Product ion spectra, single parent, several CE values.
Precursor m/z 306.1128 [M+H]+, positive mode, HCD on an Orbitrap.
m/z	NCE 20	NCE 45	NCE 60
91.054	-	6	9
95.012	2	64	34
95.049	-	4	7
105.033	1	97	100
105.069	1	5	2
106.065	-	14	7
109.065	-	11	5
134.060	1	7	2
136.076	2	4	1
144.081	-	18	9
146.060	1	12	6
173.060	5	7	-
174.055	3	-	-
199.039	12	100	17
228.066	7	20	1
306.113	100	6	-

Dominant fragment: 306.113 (C19H16NO3+) at low energy, 105.033 (C7H5O+) at high energy.
Formula: C19H15NO3
Smiles: c1(C(=O)c2ccccc2)ccc(C(=O)Nc2cccc(C)c2)o1
Name: 5-benzoyl-N-(3-methylphenyl)-2-furamide
